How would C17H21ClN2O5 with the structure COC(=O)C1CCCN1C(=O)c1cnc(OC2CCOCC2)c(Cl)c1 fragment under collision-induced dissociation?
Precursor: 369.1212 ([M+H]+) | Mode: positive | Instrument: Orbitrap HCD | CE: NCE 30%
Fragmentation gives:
**30-100%** 155.9845 [C6H3ClNO2+] 240.0421 [C11H11ClNO3+]
**5-30%** 285.0636 [C12H14ClN2O4+]
**0-5%** 70.0650 [C4H8N+] 85.0647 [C5H9O+] 130.0862 [C6H12NO2+] 225.0425 [C10H10ClN2O2+] 309.0999 [C15H18ClN2O3+]
